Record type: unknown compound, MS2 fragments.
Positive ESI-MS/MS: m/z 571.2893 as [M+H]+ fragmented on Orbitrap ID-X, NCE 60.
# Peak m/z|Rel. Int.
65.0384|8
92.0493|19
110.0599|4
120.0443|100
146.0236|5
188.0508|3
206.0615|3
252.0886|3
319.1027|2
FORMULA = C29H34N10O3
SMILES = CCn1nnc2c(N3CCOCC3)nc(-c3ccc(NC(=O)Nc4ccc(C(=O)N5CCN(C)CC5)cc4)cc3)nc21
